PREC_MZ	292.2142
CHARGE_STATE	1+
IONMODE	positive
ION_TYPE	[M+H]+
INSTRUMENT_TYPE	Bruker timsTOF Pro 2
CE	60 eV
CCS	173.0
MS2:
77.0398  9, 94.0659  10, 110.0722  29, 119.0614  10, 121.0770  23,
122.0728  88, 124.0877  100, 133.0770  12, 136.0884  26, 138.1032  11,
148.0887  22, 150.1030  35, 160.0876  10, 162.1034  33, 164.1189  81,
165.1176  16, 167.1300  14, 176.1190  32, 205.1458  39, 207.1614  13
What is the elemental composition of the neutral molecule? C15H25N5O. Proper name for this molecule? 1-{3-[5-(piperazin-1-yl)-1H-pyrazol-3-yl]piperidin-1-yl}propan-1-one. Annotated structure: C1CNCCN1c1cc(C2CCCN(C(=O)CC)C2)n[nH]1.
